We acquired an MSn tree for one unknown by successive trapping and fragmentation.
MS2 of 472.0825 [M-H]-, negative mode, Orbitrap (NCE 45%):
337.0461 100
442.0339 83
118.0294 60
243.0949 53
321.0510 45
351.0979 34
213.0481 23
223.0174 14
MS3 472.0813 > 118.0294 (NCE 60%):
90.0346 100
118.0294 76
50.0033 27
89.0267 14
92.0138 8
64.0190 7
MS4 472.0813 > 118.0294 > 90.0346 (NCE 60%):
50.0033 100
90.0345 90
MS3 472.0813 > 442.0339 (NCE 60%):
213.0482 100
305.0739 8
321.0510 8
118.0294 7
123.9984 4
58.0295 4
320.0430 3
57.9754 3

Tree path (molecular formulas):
C22H22N3O3S3- -(C2H6)-> C20H16N3O3S3-
Based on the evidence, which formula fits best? C22H23N3O3S3. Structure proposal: CC(=O)NS(=O)(=O)c1ccc(N=c2ssc3c2-c2cc(C)ccc2N(C)C3(C)C)cc1.
